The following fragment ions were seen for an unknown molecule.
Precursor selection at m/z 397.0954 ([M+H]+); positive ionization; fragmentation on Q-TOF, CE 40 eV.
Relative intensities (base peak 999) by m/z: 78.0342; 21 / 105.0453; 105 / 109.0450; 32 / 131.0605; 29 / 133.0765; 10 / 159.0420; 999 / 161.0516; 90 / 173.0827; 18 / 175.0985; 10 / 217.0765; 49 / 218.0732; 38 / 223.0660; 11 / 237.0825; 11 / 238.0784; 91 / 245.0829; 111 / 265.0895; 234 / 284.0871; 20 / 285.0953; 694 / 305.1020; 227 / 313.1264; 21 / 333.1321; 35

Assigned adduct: [M+H]+. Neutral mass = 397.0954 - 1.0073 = 396.0881 Da.
214 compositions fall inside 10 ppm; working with C17H15F3N4O2S (+3.4 ppm; RDBE 11).
Assigned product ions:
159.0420 C8H6F3+, loss of C9H10N4O2S
109.0450 C7H6F+, loss of C10H10F2N4O2S
Substructures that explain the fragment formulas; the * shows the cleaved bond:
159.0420 *Cc1cccc(C(F)(F)F)c1
Best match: c1ccc(C(F)(F)F)cc1CS(=O)(=O)c1nnc(-c2ccccn2)n1CC [C17H15F3N4O2S]
